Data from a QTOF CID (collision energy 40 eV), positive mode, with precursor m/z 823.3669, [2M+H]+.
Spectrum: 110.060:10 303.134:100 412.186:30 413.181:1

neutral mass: 411.1794
formula: C22H25N3O5
precursor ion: C44H51N6O10+
fragments: 412.186 C22H26N3O5+; 303.134 C16H19N2O4+; 110.060 C6H8NO+
smiles: Cc1noc(C)c1COC1CCN(C(=O)c2ccc(CN3C(=O)CCC3=O)cc2)C1
name: 1-[(4-{3-[(3,5-dimethyl-1,2-oxazol-4-yl)methoxy]pyrrolidine-1-carbonyl}phenyl)methyl]pyrrolidine-2,5-dione
